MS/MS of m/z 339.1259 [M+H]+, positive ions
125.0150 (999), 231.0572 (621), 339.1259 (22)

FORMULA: C20H19ClN2O
PRECURSOR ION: C20H20ClN2O+
DIAGNOSTIC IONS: 125.0150 = chlorobenzyl
GROUPS: secondary amine; benzene ring; pyridine; aryl chloride
SMILES: Clc1ccccc1COc1ccc(CNCc2ccccn2)cc1
INSTRUMENT: Orbitrap ID-X
COLLISION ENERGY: NCE 15/20/60 merged
